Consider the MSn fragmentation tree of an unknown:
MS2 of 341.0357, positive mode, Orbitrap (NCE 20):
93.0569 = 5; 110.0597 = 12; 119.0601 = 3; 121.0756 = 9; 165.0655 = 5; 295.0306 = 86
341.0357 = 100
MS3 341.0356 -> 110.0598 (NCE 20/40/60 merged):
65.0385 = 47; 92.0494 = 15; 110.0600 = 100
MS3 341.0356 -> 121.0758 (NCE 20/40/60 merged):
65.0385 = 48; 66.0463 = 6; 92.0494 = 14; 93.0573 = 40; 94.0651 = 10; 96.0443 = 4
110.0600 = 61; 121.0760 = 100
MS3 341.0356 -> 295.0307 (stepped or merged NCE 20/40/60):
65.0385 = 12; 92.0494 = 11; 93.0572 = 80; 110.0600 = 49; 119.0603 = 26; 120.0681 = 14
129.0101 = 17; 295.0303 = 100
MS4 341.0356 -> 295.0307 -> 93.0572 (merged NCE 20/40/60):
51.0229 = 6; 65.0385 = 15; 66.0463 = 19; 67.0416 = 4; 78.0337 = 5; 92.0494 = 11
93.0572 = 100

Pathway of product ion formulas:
C14H14ClN2O4S+ -(C7H5ClO4S)-> C7H9N2+
C14H14ClN2O4S+ -(CH2O2)-> C13H12ClN2O2S+ -(C7H5ClNO2S)-> C6H7N+
1. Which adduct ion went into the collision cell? [M+H]+
2. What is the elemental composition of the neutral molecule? C14H13ClN2O4S
3. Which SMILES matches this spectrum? O=C(O)CN(Cc1ccccn1)S(=O)(=O)c1cccc(Cl)c1
